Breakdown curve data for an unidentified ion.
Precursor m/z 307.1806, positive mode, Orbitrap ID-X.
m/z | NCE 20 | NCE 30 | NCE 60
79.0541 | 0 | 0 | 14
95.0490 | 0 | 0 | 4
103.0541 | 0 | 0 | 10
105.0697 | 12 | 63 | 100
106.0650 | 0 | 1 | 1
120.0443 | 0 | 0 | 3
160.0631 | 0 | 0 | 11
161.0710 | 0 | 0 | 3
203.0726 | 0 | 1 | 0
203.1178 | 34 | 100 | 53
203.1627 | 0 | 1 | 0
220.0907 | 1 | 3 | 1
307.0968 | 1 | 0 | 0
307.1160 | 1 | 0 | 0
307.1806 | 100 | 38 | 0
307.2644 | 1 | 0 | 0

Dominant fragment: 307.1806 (C20H23N2O+) at low energy, 105.0697 (C8H9+) at high energy.
Q: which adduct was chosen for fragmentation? [M+H]+. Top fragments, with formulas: 203.1178 C12H15N2O+; 160.0631 C9H8N2O+; 105.0697 C8H9+; 79.0541 C6H7+. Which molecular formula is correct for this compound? C20H22N2O. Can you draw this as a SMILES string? CCCCc1nc2ccccc2c(=O)n1CCc1ccccc1.
